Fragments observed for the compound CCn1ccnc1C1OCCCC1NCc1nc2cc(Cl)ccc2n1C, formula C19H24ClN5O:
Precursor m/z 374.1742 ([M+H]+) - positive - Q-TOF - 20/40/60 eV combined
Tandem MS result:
(374.1747,1.00) [C19H25ClN5O+]  (208.1451,0.61) [C11H18N3O+]  (181.1339,0.17) [C10H17N2O+]  (179.1187,0.64) [C10H15N2O+]  (179.0378,0.36) [C9H8ClN2+]  (110.0842,0.14) [C6H10N2+]  (109.0769,0.31) [C6H9N2+]
